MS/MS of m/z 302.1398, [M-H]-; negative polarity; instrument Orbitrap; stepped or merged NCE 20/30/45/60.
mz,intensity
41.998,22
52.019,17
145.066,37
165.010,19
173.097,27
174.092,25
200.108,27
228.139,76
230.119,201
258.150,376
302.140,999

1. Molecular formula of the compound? C17H21NO4
2. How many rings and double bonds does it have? 8
3. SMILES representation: O=C(NC1(C(=O)O)CCOCC1)c1ccc(C2CCC2)cc1
